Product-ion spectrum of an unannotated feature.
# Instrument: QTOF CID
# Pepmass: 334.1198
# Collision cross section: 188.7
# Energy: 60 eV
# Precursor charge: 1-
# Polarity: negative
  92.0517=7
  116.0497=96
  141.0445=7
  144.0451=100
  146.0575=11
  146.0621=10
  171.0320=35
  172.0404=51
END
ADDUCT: [M-H]-
FORMULA: C19H17N3O3
SMILES: NC(=O)C1Cc2ccccc2N1C(=O)Cc1ccc2c(c1)NC(=O)C2
